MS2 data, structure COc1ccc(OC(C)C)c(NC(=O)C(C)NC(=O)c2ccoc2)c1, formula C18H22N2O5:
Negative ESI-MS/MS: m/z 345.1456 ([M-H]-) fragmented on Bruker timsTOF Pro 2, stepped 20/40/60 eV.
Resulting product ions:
345.1456:999 164.0360:946 128.0720:754 123.0332:466 300.1270:439 256.1362:197 302.0877:182 148.0763:157 136.0408:149 137.0485:142 207.0781:136 143.0450:126 138.0526:111 300.1107:95 150.0939:84
Collision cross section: 192.0
